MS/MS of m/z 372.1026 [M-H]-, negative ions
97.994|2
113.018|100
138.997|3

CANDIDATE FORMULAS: C18H16F5NO2 (-0.7 ppm), C18H19N3O4S (+0.7 ppm), C8H20ClF4N7OS (+6.5 ppm), C13H25FNO6PS (-6.8 ppm), C11H19F3N5O4P (-7.5 ppm); 110 CHNOPSFCl formulas within 10 ppm
FORMULA: C18H19N3O4S
FRAGMENTS: 138.997 C5H3N2OS-, 113.018 C4H5N2S-
GROUPS: carboxylic acid; amide; lactam; benzene ring; thiazole
SMILES: Cc1ccc(N2CCC(C(=O)NCc3nc(C(=O)O)cs3)C2=O)cc1C
INSTRUMENT: Bruker timsTOF Pro 2
COLLISION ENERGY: 40 eV
CCS: 188.7
